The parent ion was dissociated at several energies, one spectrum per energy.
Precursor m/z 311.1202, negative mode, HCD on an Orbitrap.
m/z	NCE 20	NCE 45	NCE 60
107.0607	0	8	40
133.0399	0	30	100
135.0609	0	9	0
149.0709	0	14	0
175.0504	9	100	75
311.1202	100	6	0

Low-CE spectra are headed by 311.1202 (C18H16FN2O2-); high-CE spectra are headed by 133.0399 (C7H5N2O-).
- Precursor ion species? [M-H]-
- Empirical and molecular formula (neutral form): C18H17FN2O2
- SMILES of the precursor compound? CC(=O)Nc1cccc(NC(=O)C2(c3ccc(F)cc3)CC2)c1
